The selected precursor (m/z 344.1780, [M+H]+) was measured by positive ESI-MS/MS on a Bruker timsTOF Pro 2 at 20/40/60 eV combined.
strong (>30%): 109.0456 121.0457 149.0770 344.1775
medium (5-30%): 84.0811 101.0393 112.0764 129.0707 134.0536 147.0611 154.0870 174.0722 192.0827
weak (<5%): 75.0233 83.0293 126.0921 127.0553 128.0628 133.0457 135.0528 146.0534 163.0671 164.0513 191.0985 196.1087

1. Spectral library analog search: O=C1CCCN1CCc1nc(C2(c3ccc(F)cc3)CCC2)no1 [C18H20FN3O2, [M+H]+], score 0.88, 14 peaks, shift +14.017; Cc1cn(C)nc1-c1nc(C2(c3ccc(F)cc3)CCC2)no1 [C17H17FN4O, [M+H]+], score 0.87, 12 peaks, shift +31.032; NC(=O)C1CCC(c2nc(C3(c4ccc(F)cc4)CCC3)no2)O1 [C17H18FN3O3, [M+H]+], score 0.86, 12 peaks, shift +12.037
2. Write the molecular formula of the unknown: C19H22FN3O2
3. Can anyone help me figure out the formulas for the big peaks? 149.0770 C10H10F+; 121.0457 C8H6F+; 112.0764 C6H10NO+; 109.0456 C7H6F+; 84.0811 C5H10N+
4. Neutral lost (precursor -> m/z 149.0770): C9H13N3O2
5. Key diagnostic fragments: 109.0456 = fluorobenzyl, 84.0811 = tetrahydropyridinium (piperidine type)
6. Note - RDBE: 10
7. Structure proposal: CC(=O)N1CCCC(c2nc(C3(c4ccc(F)cc4)CCC3)no2)C1
